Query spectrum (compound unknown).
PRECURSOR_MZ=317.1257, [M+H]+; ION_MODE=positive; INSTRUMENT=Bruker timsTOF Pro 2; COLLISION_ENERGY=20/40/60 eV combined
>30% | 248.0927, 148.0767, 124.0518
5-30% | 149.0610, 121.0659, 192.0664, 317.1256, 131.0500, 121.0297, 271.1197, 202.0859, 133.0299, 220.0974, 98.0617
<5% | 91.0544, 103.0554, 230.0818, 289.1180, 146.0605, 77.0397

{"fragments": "248.0927 C13H14NO4+, 149.0610 C9H9O2+, 148.0767 C9H10NO+, 124.0518 C5H6N3O+, 121.0659 C8H9O+", "formula": "C15H16N4O4", "rdbe": "10", "groups": "carboxylic acid; amide; benzene ring", "smiles": "O=C(O)C1c2ccccc2OCCN1C(=O)CCn1ccnn1", "name": "4-[3-(1H-1,2,3-triazol-1-yl)propanoyl]-2,3,4,5-tetrahydro-1,4-benzoxazepine-5-carboxylic acid"}
